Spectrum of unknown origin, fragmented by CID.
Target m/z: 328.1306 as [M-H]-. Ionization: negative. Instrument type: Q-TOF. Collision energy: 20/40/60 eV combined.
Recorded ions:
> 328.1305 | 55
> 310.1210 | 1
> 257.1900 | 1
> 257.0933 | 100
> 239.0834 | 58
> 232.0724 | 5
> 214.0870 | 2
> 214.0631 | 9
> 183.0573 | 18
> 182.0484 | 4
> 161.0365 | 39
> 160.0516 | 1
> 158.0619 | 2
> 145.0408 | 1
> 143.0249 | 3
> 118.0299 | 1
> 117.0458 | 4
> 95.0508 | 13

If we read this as [M-H]-, the neutral should be 328.1306 + 1.0073 = 329.1379 Da.
Even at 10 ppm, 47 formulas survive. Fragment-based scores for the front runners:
C17H19N3O4 +1.0 ppm, 100%
C11H20N7O3P +4.1 ppm, 100%
C10H16FN9O3 +5.7 ppm, 100%
Tie-break: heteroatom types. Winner C17H19N3O4 (+1.0 ppm, RDBE 10); runner-up C11H20N7O3P needs more element kinds.
Explaining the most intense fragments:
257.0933 C14H13N2O3-, loss of C3H5NO
239.0834 C14H11N2O2-, loss of C3H7NO2
183.0573 C11H7N2O-, loss of C6H11NO3
161.0365 C8H5N2O2-, loss of C9H13NO2
95.0508 C6H7O-, loss of C11H11N3O3
Likely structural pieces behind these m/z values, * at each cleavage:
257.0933 *NC(=O)c1ccccc1NC(=O)c1ccc(CC)o1
161.0365 *NC(=O)c1ccccc1NC(*)=O
95.0508 *c1ccc(CC)o1
The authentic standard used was N-{2-[(2-carbamoylethyl)carbamoyl]phenyl}-5-ethylfuran-2-carboxamide, C17H19N3O4, SMILES CCc1ccc(C(=O)Nc2ccccc2C(=O)NCCC(N)=O)o1.
